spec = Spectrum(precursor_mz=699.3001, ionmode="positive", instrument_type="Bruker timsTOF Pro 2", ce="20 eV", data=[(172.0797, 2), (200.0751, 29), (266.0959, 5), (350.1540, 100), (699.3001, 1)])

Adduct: [2M+H]+
Top-ranked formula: C17H23N3O3S
Propose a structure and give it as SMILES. C1SCN(C(=O)C(C)CC)C1C(=O)Nc1ccc(C(=O)NC)cc1
What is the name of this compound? 3-(2-methylbutanoyl)-N-[4-(methylcarbamoyl)phenyl]-1,3-thiazolidine-4-carboxamide
